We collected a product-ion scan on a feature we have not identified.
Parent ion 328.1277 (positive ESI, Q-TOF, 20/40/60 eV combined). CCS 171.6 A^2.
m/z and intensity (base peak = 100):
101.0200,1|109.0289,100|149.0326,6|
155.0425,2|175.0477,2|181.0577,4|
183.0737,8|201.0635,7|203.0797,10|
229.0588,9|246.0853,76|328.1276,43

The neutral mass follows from [M+H]+ as 328.1277 - 1.0073 = 327.1204 Da.
formula_candidates=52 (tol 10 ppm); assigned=C15H16F3N3O2; error=+2.9 ppm; rdbe=8
How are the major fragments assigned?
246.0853 C10H11F3N3O+, loss of C5H6O
229.0588 C10H8F3N2O+, loss of C5H9NO
203.0797 C9H10F3N2+, loss of C6H7NO2
201.0635 C9H8F3N2+, loss of C6H9NO2
109.0289 C6H5O2+, loss of C9H12F3N3
Bond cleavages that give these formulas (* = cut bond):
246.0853 *C(=O)N1CCCC(c2cc(C(F)(F)F)[nH]n2)C1
203.0797 *CCCC(C*)c1cc(C(F)(F)F)[nH]n1
201.0635 *CCCC(C*)c1cc(C(F)(F)F)[nH]n1
109.0289 *C(=O)c1ccc(C)o1
Annotation: Cc1ccc(C(=O)N2CCCC(c3cc(C(F)(F)F)[nH]n3)C2)o1, C15H16F3N3O2
